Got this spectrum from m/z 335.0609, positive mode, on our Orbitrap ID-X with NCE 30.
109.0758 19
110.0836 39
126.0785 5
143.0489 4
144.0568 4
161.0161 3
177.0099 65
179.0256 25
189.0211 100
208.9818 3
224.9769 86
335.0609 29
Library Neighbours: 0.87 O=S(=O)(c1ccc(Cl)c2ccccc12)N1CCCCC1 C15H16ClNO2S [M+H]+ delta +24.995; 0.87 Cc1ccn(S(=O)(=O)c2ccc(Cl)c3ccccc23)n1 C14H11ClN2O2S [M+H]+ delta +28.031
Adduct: [M+H]+
Formula: C16H15ClN2O2S
Smiles: CCc1nc(C)cn1S(=O)(=O)c1ccc(Cl)c2ccccc12
